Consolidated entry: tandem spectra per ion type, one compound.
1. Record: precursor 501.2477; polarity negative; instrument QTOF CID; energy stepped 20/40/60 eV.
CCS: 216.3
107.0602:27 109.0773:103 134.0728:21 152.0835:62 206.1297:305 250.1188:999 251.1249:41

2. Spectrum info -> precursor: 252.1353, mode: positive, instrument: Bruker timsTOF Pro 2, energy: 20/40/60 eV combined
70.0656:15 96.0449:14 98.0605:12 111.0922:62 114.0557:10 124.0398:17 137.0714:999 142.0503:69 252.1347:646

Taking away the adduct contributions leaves 251.1275 from 501.2477 as [2M-H]-; 251.1280 from 252.1353 as [M+H]+.
{"formula": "C12H17N3O3", "fragments": "from the [2M-H]- precursor, 250.1188 C12H16N3O3-; 206.1297 C11H16N3O-; 152.0835 C7H10N3O-; 109.0773 C6H9N2-", "smiles": "Cc1nn(C)c(C)c1C(=O)N1CCC(C(=O)O)C1"}
